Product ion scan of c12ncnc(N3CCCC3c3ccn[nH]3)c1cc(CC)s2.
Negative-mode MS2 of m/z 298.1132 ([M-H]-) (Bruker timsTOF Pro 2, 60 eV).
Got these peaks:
Strong (over 30%): m/z 107.062 [C6H7N2-] 162.013 [C7H4N3S-] 163.021 [C7H5N3S-]
Medium (5 to 30%): m/z 106.054 [C6H6N2-] 117.046 [C7H5N2-] 178.044 [C8H8N3S-]
Weak (up to 5%): m/z 80.037 [C4H4N2-] 124.023 150.013 [C6H4N3S-]
Collision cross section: 170.4
